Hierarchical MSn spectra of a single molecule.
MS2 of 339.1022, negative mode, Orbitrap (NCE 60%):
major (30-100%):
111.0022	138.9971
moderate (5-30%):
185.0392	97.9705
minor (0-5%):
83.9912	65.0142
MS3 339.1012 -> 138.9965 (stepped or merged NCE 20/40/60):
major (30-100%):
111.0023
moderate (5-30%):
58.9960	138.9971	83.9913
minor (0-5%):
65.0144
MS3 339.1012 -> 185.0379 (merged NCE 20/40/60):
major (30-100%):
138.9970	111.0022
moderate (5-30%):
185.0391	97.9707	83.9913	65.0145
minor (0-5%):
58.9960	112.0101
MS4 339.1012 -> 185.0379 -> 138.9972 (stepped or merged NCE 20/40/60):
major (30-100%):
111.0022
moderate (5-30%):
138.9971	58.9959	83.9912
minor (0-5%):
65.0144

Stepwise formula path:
C15H19N2O5S- -(C10H16O4)-> C5H3N2OS-
C15H19N2O5S- -(C8H10O3)-> C7H9N2O2S- -(C2H6O)-> C5H3N2OS-
Question: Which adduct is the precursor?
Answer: [M-H]-
Question: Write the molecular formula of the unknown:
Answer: C15H20N2O5S
Question: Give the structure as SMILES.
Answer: CCOC(=O)c1sc(NC(=O)C2CCCCC2C(=O)O)nc1C
